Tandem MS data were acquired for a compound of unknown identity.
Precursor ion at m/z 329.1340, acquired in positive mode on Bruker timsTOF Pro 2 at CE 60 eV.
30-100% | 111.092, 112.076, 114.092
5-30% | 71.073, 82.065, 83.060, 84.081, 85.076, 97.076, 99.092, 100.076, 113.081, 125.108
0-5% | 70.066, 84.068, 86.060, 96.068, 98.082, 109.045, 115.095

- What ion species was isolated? [M+H]+
- What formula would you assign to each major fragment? 114.092 C6H12NO+; 112.076 C6H10NO+; 111.092 C6H11N2+; 97.076 C5H9N2+; 84.081 C5H10N+
- Annotation, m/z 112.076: C6H10NO+
- Neutral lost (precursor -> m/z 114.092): C9H10FNO2S
- Assigned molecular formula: C15H21FN2O3S
- Functional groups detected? tertiary amine; sulfonamide; benzene ring; piperazine; aryl fluoride
- SMILES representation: Cc1ccc(F)cc1S(=O)(=O)N1CCN(C2CCOC2)CC1
